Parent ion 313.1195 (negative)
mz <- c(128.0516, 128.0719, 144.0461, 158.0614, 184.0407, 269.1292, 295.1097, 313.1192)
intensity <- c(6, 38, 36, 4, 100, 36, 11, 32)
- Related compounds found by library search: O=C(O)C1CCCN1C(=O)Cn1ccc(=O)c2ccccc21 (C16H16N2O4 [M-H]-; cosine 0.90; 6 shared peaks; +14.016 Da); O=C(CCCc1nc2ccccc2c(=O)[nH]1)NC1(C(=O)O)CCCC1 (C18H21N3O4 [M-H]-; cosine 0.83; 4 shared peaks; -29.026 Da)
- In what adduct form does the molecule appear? [M-H]-
- Formulas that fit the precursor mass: C17H18N2O4 (+0.4 ppm), C14H19FN2O5 (-3.3 ppm), C10H23N2O7P (+7.9 ppm), C15H17F3N2O2 (+8.2 ppm); 50 CHNOPSFCl formulas within 10 ppm
- What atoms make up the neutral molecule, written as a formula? C17H18N2O4
- What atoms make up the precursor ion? C17H17N2O4-
- Product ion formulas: 295.1097 C17H15N2O3-, 269.1292 C16H17N2O2-, 184.0407 C11H6NO2-, 158.0614 C10H8NO-, 144.0461 C9H6NO-, 128.0719 C6H10NO2-, 128.0516 C9H6N-
- What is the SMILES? O=C(O)C1CCCCN1C(=O)Cn1ccc(=O)c2ccccc21
- Name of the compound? 1-[2-(4-oxo-1,4-dihydroquinolin-1-yl)acetyl]piperidine-2-carboxylic acid
- Instrument: Bruker timsTOF Pro 2
- Collision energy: stepped 20/40/60 eV
- CCS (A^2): 175.8
